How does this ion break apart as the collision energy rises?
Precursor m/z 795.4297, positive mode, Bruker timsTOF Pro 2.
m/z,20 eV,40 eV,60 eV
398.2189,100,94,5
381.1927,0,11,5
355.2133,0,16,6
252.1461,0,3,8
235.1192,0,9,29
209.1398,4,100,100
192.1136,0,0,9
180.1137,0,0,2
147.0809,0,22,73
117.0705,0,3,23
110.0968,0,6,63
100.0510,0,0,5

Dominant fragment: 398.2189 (C21H28N5O3+) at low energy, 209.1398 (C10H17N4O+) at high energy.
Question: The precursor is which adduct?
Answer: [2M+H]+
Question: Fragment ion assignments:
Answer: 398.2189 C21H28N5O3+, 381.1927 C21H25N4O3+, 235.1192 C11H15N4O2+, 209.1398 C10H17N4O+, 147.0809 C10H11O+, 117.0705 C9H9+, 110.0968 C7H12N+
Question: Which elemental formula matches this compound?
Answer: C21H27N5O3
Question: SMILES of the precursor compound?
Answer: Cn1c(C2C(C3CC3)CCN2C(=O)NCc2cccc3c2CCOC3)n[nH]c1=O
